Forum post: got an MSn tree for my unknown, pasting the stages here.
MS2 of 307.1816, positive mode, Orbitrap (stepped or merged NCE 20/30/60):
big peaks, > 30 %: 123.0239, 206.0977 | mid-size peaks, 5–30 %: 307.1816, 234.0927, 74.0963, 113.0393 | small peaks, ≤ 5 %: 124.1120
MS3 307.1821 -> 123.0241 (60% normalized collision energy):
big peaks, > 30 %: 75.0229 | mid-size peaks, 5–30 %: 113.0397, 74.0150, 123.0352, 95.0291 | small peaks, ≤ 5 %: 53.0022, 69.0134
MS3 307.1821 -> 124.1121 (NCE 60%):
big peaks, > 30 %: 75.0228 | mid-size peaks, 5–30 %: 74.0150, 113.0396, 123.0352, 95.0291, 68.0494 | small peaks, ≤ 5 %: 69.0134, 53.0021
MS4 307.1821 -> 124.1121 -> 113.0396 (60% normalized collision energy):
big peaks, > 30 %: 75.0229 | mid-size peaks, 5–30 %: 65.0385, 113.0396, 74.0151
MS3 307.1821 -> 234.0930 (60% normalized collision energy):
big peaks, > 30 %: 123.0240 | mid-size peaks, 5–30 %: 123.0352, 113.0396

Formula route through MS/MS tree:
C17H24FN2O2+ -(C10H20N2O)-> C7H4FO+
C17H24FN2O2+ -(C9H10FNO2)-> C8H14N+
C17H24FN2O2+ -(C4H11N)-> C13H13FNO2+
Adduct: [M+H]+
Formula: C17H23FN2O2
Smiles: CCCCNC(=O)C1CCN(C(=O)c2ccccc2F)CC1
